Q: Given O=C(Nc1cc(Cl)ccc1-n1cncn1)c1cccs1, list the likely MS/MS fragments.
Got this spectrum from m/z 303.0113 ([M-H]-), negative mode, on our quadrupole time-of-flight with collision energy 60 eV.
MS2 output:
Mass;int
68.0246;2.5
82.9956;100.0
140.0258;4.6
156.0203;90.1
166.0185;4.2
166.9991;2.6
191.9970;74.1
